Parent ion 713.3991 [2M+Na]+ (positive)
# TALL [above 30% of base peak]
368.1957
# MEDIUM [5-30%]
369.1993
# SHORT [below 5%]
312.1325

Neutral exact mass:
345.2052
Proposed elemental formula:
C19H27N3O3
What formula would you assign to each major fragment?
312.1325 C15H19N3NaO3+
RDB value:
8
Putative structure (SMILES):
CCOc1ccc(OCC)c(NC(=O)c2cnn(C(C)(C)C)c2C)c1
Which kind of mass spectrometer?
Bruker timsTOF Pro 2
Which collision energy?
40 eV
CCS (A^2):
280.2
